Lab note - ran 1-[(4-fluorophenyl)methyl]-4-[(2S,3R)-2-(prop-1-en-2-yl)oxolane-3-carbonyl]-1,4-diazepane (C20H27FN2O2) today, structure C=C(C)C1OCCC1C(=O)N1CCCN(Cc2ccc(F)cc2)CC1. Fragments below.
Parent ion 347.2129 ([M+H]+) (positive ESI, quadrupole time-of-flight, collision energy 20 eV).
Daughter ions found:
strong (>30%): 347.214 277.172 139.076
medium (5-30%): 207.093 109.045 235.125 247.114 196.134 127.087
weak (<5%): 207.130 238.168 237.161 137.060
